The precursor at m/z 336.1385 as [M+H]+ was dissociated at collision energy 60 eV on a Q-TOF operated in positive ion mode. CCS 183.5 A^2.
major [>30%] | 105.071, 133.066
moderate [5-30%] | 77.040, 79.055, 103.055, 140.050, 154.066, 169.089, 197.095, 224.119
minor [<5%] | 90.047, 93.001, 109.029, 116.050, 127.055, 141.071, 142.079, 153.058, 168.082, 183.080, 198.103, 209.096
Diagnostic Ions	77.040 = phenyl
Formula	C16H21N3O3S
Groups	amide; benzene ring; pyrazole
Smiles	CCc1ccc(C(=O)Nc2ccn(CCS(=O)(=O)CC)n2)cc1
Name	N-{1-[2-(ethanesulfonyl)ethyl]-1H-pyrazol-3-yl}-4-ethylbenzamide
